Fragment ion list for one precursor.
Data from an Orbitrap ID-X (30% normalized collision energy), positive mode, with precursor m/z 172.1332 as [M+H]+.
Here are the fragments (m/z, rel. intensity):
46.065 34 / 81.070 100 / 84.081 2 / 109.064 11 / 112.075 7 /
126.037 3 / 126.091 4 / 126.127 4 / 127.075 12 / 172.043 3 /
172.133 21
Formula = C9H17NO2
Smiles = CN(C)C1CCCC(C(=O)O)C1
